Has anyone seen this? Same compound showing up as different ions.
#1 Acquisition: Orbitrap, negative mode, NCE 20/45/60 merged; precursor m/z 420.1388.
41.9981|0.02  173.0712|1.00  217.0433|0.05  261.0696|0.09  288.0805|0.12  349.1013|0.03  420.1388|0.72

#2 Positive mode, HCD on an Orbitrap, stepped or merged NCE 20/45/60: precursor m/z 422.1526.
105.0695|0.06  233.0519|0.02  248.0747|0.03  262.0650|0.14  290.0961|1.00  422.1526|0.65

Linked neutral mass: 421.1461 from 420.1388 as [M-H]-; 421.1453 from 422.1526 as [M+H]+
Q: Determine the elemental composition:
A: C23H23N3O3S
Q: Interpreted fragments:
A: from the [M-H]- precursor, 349.1013 C20H17N2O2S-; 288.0805 C14H14N3O2S-; 261.0696 C13H13N2O2S-; 217.0433 C11H9N2OS-
Q: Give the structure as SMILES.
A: CCN1C(=O)COc2ccc(-c3nc(NC(=O)CCc4ccccc4)sc3C)cc21
